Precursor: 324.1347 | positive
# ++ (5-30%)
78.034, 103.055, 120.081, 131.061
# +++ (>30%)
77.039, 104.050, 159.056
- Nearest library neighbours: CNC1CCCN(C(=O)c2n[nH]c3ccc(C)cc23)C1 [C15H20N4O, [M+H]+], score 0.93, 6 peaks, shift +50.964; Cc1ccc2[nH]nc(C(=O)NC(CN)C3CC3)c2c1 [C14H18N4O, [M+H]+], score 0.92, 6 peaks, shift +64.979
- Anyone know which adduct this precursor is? [M+H]+
- Formulas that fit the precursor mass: C18H17N3O3 (+1.3 ppm), C11H22FN5OS2 (+7.6 ppm), C15H21N3O3S (-9.1 ppm), C14H13N9O (+9.6 ppm); 43 CHNOPSFCl formulas within 10 ppm
- What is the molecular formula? C18H17N3O3
- Which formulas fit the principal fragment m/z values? 159.056 C9H7N2O+; 131.061 C8H7N2+; 120.081 C8H10N+; 103.055 C8H7+; 77.039 C6H5+
- Top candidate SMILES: Cc1ccc2[nH]nc(C(=O)NC(Cc3ccccc3)C(=O)O)c2c1
- Which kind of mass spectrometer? Bruker timsTOF Pro 2
- CE: 60 eV
- CCS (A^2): 172.5
